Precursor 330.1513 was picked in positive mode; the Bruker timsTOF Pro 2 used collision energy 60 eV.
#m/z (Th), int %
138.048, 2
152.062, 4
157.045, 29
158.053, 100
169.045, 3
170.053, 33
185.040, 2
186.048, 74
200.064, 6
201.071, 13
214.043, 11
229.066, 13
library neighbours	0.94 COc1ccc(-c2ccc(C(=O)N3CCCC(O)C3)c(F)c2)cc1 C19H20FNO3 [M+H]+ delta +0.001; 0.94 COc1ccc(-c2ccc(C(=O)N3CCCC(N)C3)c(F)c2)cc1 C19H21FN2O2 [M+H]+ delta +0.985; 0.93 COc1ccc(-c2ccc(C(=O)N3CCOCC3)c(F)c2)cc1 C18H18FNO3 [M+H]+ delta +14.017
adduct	[M+H]+
neutral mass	329.1427
formula	C19H20FNO3
precursor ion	C19H21FNO3+
fragments	186.048 C12H7FO+; 170.053 C12H7F+; 158.053 C11H7F+
smiles	COc1ccc(-c2ccc(C(=O)NCC3(CO)CC3)c(F)c2)cc1
name	3-fluoro-N-{[1-(hydroxymethyl)cyclopropyl]methyl}-4'-methoxy-[1,1'-biphenyl]-4-carboxamide
